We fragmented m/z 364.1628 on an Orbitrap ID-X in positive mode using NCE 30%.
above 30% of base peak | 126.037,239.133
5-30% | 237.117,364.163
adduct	[M+H]+
formula	C17H25N5S2
precursor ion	C17H26N5S2+
fragments	239.133 C11H19N4S+; 237.117 C11H17N4S+; 126.037 C6H8NS+
groups	tertiary amine; thioether; piperazine; thiazole; pyrimidine
smiles	CSc1nc(C)c(C)c(N2CCN(Cc3sc(C)nc3C)CC2)n1
name	4-{4-[(2,4-dimethyl-1,3-thiazol-5-yl)methyl]piperazin-1-yl}-5,6-dimethyl-2-(methylsulfanyl)pyrimidine
